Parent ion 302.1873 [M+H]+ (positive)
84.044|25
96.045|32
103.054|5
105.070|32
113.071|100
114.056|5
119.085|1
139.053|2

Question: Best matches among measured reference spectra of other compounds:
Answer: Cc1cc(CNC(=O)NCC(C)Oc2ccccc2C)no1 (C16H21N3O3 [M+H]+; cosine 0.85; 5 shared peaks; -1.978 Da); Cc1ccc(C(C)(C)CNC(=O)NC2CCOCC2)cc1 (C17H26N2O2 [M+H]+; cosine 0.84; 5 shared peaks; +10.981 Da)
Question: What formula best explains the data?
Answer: C17H23N3O2
Question: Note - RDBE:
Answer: 8
Question: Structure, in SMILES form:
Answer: Cc1cccc(C(C)(C)CNC(=O)NCc2cc(C)on2)c1
Question: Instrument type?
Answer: Bruker timsTOF Pro 2
Question: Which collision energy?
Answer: 40 eV
